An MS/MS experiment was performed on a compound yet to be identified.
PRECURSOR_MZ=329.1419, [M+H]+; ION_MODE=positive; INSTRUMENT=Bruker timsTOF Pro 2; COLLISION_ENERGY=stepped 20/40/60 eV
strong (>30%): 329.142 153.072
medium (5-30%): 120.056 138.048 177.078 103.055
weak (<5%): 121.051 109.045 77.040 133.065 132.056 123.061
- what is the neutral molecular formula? C17H17FN4O2
- Molecular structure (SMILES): C(=O)(Cn1nnc2ccccc21)NC(C)c1ccc(OC)c(F)c1
